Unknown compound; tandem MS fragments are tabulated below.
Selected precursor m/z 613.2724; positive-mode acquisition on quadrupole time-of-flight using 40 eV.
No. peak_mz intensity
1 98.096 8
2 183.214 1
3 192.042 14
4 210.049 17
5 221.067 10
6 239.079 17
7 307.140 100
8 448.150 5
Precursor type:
[2M+H]+
Mass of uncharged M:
306.1328
Deduce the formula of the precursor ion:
C28H37N8O8+
MS2 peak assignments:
307.140 C14H19N4O4+; 210.049 C8H8N3O4+; 192.042 C8H6N3O3+
Note: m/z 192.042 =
C8H6N3O3+
Anyone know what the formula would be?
C14H18N4O4
RDBE:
8
What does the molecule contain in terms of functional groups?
carboxylic acid; amide; lactam; pyrazole
What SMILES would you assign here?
O=C(O)c1cc(NC(=O)C2CC(=O)N(C3CCCC3)C2)[nH]n1
